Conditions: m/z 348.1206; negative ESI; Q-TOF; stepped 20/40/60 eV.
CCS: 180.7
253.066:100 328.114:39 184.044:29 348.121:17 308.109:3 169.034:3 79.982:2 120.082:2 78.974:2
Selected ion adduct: [M-H]-
Assigned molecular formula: C14H21F2N3O3S
In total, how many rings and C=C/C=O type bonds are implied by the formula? 5
Give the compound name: 3-(2,2-difluoroethyl)-1-[2-(2,5-dimethylbenzenesulfonamido)ethyl]-3-methylurea
Deduced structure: O=S(=O)(NCCNC(=O)N(C)CC(F)F)c1cc(C)ccc1C
